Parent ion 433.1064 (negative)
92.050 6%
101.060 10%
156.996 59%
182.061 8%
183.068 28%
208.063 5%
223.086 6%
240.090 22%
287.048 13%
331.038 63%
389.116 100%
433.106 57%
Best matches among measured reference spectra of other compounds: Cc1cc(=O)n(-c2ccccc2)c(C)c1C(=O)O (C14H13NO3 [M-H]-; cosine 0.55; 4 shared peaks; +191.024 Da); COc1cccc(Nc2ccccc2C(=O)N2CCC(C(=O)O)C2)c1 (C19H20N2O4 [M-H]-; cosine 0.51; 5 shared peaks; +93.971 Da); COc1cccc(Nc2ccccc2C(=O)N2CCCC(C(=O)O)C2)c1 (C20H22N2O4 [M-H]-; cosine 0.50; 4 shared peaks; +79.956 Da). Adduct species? [M-H]-. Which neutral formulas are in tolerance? C18H27ClF4OS2 (+2.0 ppm), C20H22N2O7S (-2.5 ppm), C12H24ClFN6O6S (-3.2 ppm), C10H16F5N10O2P (+4.9 ppm); 141 CHNOPSFCl formulas within 5 ppm. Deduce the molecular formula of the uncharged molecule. C20H22N2O7S. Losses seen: CO2 (carbon dioxide) to 389.116. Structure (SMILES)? CC(C)(C)C(=O)Oc1ccc(S(=O)(=O)Nc2ccccc2C(=O)NCC(=O)O)cc1. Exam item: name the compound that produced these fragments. Sivelestat. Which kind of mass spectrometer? Orbitrap ID-X. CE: stepped or merged NCE 20/30/60.
